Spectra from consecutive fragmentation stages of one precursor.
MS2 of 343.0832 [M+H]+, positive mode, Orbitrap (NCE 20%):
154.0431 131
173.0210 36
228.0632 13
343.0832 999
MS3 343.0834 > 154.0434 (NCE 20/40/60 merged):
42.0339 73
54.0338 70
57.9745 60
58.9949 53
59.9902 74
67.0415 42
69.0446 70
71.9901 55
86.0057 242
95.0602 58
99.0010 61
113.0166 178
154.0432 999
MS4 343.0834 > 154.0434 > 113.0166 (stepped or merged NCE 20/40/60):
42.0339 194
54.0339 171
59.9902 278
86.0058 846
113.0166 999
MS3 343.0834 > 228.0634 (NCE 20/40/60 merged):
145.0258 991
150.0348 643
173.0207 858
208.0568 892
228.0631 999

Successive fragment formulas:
C14H14F3N4OS+ -(C8H6F3NO)-> C6H8N3S+ -(C2H3N)-> C4H5N2S+
C14H14F3N4OS+ -(C3H5N3S)-> C11H9F3NO+
{"formula": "C14H13F3N4OS", "smiles": "Cc1nnc(N2CC(NC(=O)c3ccccc3C(F)(F)F)C2)s1"}
